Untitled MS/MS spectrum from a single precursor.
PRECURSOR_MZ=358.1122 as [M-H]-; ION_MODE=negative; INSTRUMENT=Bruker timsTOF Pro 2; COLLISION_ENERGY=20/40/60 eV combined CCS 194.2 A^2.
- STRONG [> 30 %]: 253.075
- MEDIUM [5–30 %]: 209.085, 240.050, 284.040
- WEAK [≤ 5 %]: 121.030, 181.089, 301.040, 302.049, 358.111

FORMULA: C19H21NO4S
RDBE: 10
GROUPS: carboxylic acid; amide; benzene ring
SMILES: CC(C)(C)S(=O)Cc1cccc(NC(=O)c2ccc(C(=O)O)cc2)c1
